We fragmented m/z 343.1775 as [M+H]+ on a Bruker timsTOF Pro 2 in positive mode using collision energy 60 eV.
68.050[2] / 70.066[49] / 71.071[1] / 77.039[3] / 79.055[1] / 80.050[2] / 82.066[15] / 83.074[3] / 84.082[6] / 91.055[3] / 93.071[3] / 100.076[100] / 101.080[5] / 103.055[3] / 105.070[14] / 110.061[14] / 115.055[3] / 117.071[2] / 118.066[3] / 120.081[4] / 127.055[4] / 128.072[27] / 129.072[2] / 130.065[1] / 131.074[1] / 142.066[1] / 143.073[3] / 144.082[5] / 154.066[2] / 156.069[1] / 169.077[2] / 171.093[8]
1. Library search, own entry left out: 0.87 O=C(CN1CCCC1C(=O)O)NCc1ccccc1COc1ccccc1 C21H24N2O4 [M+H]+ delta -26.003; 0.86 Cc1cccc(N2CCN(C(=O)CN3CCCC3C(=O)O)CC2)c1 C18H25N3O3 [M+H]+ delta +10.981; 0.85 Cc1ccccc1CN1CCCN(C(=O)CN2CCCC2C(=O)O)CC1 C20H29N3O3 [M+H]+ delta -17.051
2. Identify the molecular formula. C18H22N4O3
3. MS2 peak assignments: 128.072 C6H10NO2+; 110.061 C6H8NO+; 100.076 C5H10NO+; 82.066 C5H8N+; 70.066 C4H8N+
4. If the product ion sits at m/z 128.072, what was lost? C12H13N3O
5. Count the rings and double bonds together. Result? 10
6. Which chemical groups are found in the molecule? carboxylic acid; amide; tertiary amine; benzene ring; pyrrolidine; pyrazole
7. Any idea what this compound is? 1-{[({2-[(1H-pyrazol-1-yl)methyl]phenyl}methyl)carbamoyl]methyl}pyrrolidine-2-carboxylic acid
8. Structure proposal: O=C(CN1CCCC1C(=O)O)NCc1ccccc1Cn1cccn1
